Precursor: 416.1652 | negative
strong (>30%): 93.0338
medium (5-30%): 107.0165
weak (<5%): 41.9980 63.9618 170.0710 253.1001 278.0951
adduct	[M-H]-
candidate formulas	C21H27N3O4S (+0.6 ppm), C12H26F6N5O2P (-0.8 ppm), C16H27F4N3O3S (+3.7 ppm), C15H29F2N3O6S (-4.9 ppm); 65 CHNOPSFCl formulas within 5 ppm
formula	C21H27N3O4S
diagnostic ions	41.9980 = cyanate
smiles	c12ccc(NC(=O)NCCOc3ccccc3)cc1CN(S(=O)(=O)CCC)CC2
instrument	Orbitrap ID-X
collision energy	NCE 60%
